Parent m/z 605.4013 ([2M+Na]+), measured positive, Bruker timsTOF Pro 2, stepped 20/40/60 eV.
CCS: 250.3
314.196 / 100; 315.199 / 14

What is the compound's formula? C15H25N5O
